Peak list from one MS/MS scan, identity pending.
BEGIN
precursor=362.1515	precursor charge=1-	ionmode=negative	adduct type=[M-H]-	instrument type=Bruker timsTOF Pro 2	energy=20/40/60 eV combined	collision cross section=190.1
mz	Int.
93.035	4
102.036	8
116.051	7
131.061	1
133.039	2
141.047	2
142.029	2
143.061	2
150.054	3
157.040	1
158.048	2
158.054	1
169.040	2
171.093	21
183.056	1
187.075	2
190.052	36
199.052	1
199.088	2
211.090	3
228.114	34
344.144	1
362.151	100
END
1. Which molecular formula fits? C21H21N3O3
2. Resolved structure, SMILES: c1cc(CC(=O)NCC(=O)N(Cc2ccc(C#N)cc2)C2CC2)ccc1O
